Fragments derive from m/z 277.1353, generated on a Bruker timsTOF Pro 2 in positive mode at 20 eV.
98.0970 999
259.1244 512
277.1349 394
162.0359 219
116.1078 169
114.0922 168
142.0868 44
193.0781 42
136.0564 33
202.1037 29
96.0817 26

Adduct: [M+H]+
Candidate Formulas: C17H21ClO (-0.3 ppm), C15H17FN2O2 (+2.2 ppm), C14H22ClFO2 (-4.4 ppm), C12H21FN2O2S (-10.0 ppm); 19 CHNOPSFCl formulas within 10 ppm
Formula: C15H17FN2O2
Precursor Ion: C15H18FN2O2+
Fragments: 259.1244 C15H16FN2O+, 162.0359 C9H5FNO+, 98.0970 C6H12N+
Groups: amide; alcohol; benzene ring; indole; aryl fluoride
Smiles: CN(C(=O)c1cc2c(F)cccc2[nH]1)C1CCCC1O
